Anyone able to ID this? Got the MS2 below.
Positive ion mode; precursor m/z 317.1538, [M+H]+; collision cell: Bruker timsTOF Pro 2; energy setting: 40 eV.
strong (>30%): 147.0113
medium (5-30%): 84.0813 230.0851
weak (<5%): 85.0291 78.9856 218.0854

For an [M+H]+ ion, the uncharged species has mass 317.1538 - 1.0073 = 316.1465 Da.
Accurate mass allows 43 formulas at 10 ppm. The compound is C14H24N2O4S (+2.7 ppm, 4 rings plus double bonds).
Major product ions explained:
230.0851 C10H16NO3S+, loss of C4H9NO
147.0113 C5H7O3S+, loss of C9H18N2O
84.0813 C5H10N+, loss of C9H15NO4S
Product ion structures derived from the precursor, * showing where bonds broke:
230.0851 *CN(CC(*)(C)C)C(=O)C1(S(C)(=O)=O)CC1
147.0113 *C(=O)C1(S(C)(=O)=O)CC1
Match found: C14H24N2O4S / CC(C)N1C(=O)CN(C(=O)C2(S(C)(=O)=O)CC2)CC1(C)C
